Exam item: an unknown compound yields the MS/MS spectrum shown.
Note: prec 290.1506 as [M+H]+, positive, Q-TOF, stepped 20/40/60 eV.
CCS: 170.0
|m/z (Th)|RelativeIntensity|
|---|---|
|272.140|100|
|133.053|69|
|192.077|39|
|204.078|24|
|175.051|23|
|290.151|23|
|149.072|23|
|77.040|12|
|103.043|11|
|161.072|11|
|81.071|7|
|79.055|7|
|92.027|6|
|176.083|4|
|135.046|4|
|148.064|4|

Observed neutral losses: H2O (water) to 272.140. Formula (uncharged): C15H19N3O3. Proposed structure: COc1ccc(-c2nnc(NCCC3(CO)CC3)o2)cc1.
